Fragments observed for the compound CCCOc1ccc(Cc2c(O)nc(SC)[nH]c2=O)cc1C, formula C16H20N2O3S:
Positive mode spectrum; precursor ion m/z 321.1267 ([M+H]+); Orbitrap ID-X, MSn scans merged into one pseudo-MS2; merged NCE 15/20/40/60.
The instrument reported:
#mass  Relative  assignment
171.022  1000  C6H7N2O2S+
74.006  259
61.011  99
103.032  80
46.995  30  CH3S+
